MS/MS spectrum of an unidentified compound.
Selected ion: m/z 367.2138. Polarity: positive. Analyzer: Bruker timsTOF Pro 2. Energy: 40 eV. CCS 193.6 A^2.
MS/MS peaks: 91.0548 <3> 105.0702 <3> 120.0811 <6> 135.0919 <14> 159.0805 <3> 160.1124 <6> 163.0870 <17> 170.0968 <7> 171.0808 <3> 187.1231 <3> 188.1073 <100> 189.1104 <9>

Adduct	[M+H]+
Precursor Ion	C21H27N4O2+
Formula	C21H26N4O2
Groups	amide, lactam, benzene ring, pyrazole
Smiles	n1[nH]c2c(c1CC(=O)NC(CN1CCCC1=O)c1ccccc1)CCCC2
